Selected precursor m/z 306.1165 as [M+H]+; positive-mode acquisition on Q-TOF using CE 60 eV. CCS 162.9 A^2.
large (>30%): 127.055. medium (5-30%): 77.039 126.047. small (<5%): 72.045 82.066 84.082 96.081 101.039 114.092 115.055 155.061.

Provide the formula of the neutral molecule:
C16H19NO3S
2D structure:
O=S(=O)(c1cccc2ccccc12)N1CCCC(CO)C1
